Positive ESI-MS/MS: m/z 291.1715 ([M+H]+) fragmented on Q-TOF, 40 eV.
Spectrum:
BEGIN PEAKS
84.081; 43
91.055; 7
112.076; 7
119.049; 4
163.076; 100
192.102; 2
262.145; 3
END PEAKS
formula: C16H22N2O3
smiles: O=C(NCCc1ccc2c(c1)OCCO2)C1CCCNC1
